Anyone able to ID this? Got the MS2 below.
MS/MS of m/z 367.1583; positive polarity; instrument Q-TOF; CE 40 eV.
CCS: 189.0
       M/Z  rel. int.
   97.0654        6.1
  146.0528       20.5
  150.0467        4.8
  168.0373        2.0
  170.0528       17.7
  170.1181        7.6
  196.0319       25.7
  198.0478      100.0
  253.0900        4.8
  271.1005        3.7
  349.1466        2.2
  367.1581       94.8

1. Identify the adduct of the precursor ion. [M+H]+
2. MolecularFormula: C17H20F2N4O3
3. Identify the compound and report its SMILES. CC1CN(C(=O)c2ccc3nnc(C(F)F)n3c2)CC2(CCOCC2)O1
